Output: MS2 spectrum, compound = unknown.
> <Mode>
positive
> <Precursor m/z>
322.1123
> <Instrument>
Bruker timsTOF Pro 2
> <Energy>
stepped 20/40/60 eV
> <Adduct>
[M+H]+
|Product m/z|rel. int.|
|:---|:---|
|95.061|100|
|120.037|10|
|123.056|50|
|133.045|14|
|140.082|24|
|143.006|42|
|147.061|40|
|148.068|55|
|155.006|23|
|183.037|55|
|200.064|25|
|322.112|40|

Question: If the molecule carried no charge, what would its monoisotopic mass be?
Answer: 321.1044
Question: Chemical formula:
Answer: C16H17ClFN3O
Question: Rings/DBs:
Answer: 9
Question: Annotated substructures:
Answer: amide; benzene ring; pyrazole; aryl fluoride; aryl chloride
Question: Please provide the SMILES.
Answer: Cc1cc(CC(=O)NCC2(c3ccc(F)cc3Cl)CC2)n[nH]1
